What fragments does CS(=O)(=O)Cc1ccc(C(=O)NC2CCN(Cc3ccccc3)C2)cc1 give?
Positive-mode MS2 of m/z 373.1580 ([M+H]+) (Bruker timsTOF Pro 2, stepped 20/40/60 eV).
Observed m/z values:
373.159 999 C20H25N2O3S+
294.173 314 C19H22N2O+
197.027 59 C9H9O3S+
160.113 63 C11H14N+
118.042 272 C8H6O+
91.055 845 C7H7+
90.047 133 C7H6+
89.039 26 C7H5+
Collision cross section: 198.2
